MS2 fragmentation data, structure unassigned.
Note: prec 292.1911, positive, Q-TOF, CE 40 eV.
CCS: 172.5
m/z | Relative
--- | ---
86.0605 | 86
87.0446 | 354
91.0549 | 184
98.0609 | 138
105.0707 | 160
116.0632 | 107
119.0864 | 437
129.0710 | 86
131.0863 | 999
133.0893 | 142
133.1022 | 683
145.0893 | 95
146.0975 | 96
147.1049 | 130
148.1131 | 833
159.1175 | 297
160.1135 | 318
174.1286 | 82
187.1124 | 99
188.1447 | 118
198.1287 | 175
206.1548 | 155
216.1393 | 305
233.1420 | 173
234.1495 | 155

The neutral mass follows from [M+H]+ as 292.1911 - 1.0073 = 291.1838 Da.
Against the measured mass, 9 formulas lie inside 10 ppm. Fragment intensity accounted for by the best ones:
C17H25NO3 +1.3 ppm, 97%
C11H26N5O2P +4.8 ppm, 41%
C10H22FN7O2 +6.6 ppm, 46%
C15H22FN5 -7.2 ppm, 86%
m/z 87.0446 unexplained by C15H22FN5; explained by C17H25NO3 as C4H7O2+.
The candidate C17H25NO3 wins on explained fragment intensity; error +1.3 ppm, RDBE 6.
Main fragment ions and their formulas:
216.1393 C14H18NO+, loss of C3H8O2
160.1135 C11H14N+, loss of C6H12O3
148.1131 C10H14N+, loss of C7H12O3
133.1022 C10H13+, loss of C7H13NO3
131.0863 C10H11+, loss of C7H15NO3
119.0864 C9H11+, loss of C8H15NO3
87.0446 C4H7O2+, loss of C13H19NO
Substructure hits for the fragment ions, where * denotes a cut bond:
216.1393 *CN1CC(c2cc(C)ccc2C)OCC1C
133.1022 *CC(*)c1cc(C)ccc1C
131.0863 *CC(*)c1cc(C)ccc1C
119.0864 *C(*)c1cc(C)ccc1C
Conclusion: 4-[2-(2,5-dimethylphenyl)-5-methylmorpholin-4-yl]butanoic acid, C17H25NO3, Cc1ccc(C)c(C2CN(CCCC(=O)O)C(C)CO2)c1.
Because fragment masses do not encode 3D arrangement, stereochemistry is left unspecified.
